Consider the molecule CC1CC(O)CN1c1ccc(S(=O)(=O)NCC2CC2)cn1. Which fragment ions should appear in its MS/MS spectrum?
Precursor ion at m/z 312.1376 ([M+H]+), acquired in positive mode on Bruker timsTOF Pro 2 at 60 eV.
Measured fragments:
>30%: 78.0351; 106.0535; 107.0611; 118.0534; 119.0612; 131.0611; 136.0639; 157.0072; 160.0999; 186.0343; 198.0337; 216.0445.
CCS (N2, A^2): 179.9
